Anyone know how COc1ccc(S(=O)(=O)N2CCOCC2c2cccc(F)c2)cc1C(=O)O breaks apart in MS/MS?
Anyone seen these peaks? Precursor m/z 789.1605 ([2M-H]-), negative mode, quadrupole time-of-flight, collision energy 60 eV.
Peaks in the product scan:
```
    64.968=0.02
    84.044=0.02 (C4H6NO-)
    107.049=0.11 (C7H7O-)
    121.028=0.02 (C7H5O2-)
    123.046=0.02
    141.001=0.29 (C6H5O2S-)
    171.013=0.10
    180.083=0.06 (C10H11FNO-)
    244.045=0.28 (C10H11FNO3S-)
    320.076=1.00 (C16H15FNO3S-)
```
